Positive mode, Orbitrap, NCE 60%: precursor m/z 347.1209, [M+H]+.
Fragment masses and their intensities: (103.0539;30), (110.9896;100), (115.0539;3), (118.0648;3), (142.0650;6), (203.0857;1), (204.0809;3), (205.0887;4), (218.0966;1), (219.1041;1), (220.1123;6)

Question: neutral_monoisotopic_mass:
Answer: 346.1140
Question: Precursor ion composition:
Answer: C21H19N2OS+
Question: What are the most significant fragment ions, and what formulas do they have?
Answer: 220.1123 C16H14N+; 205.0887 C15H11N+; 142.0650 C10H8N+; 110.9896 C5H3OS+; 103.0539 C8H7+
Question: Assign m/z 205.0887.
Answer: C15H11N+
Question: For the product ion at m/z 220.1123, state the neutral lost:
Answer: C5H5NOS
Question: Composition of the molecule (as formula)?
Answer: C21H18N2OS
Question: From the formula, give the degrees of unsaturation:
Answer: 14
Question: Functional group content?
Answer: amide, benzene ring, indole, thiophene
Question: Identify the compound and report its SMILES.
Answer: O=C(NCC(c1ccccc1)c1c[nH]c2ccccc12)c1cccs1
